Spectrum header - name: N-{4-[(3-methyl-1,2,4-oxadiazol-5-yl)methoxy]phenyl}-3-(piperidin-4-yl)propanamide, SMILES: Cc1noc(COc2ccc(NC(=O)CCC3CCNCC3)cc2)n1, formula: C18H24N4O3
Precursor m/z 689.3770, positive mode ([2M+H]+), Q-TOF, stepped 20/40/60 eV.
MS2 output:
345.193 100
140.106 19
140.103 6
122.099 4
137.134 4
Collision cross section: 251.9
